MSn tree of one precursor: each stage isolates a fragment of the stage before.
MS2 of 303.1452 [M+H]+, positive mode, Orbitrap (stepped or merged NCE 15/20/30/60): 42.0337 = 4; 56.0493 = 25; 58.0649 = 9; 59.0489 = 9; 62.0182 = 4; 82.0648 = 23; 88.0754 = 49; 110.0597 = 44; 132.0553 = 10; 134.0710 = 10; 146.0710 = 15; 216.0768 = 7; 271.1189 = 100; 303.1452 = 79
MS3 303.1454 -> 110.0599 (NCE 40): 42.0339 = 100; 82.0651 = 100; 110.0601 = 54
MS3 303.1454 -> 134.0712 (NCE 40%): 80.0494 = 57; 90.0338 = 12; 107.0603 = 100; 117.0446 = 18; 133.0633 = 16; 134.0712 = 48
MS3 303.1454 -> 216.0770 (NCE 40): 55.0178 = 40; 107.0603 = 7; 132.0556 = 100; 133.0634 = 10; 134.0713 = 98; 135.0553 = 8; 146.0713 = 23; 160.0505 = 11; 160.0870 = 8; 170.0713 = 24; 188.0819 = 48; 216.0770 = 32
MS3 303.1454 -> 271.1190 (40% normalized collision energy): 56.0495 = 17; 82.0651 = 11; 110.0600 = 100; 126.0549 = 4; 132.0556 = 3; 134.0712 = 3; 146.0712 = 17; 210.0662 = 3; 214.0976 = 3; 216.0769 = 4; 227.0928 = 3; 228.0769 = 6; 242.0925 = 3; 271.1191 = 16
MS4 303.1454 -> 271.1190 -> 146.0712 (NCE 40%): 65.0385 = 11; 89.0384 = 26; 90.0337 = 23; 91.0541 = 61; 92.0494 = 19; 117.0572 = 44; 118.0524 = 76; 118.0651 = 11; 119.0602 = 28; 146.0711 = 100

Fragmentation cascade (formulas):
C15H19N4O3+ -(C9H11N3O2)-> C6H8NO+
C15H19N4O3+ -(C8H11NO3)-> C7H8N3+
C15H19N4O3+ -(C4H9NO)-> C11H10N3O2+
C15H19N4O3+ -(CH4O)-> C14H15N4O2+ -(C6H7NO2)-> C8H8N3+
Q: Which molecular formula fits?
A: C15H18N4O3
Q: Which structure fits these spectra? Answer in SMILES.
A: COCCN1CC(C(=O)Nc2ccc3[nH]ncc3c2)CC1=O
